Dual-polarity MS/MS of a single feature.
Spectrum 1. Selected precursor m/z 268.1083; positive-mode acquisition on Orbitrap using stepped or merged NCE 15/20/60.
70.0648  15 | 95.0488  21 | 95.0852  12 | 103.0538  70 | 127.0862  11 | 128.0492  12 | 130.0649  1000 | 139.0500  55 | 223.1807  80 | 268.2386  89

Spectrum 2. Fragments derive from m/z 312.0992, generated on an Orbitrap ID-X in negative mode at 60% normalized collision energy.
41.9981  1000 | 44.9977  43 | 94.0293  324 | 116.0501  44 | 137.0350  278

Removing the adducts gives 267.1010 from 268.1083 as [M+H]+; 267.1010 from 312.0992 as [M+HCOO]-.
Formula	C15H13N3O2
Fragments	from the [M+HCOO]- precursor, 137.0350 C6H5N2O2-, 116.0501 C8H6N-, 94.0293 C5H4NO-, 41.9981 CNO-
Smiles	O=C(NCc1cc2ccccc2[nH]1)c1cc[nH]c(=O)c1
